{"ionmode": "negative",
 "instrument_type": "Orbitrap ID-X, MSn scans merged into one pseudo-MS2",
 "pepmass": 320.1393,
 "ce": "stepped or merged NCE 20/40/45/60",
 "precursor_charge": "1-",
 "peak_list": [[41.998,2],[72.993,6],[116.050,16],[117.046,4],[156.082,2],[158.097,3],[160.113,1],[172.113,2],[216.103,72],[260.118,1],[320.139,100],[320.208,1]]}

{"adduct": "[M-H]-", "formula": "C19H19N3O2", "fragments": "158.097 C11H12N-, 117.046 C7H5N2-", "name": "4-TERT-BUTYL-N-[3-(PYRIDIN-2-YL)-1,2-OXAZOL-5-YL]BENZAMIDE", "smiles": "n1oc(NC(=O)c2ccc(C(C)(C)C)cc2)cc1-c1ccccn1"}
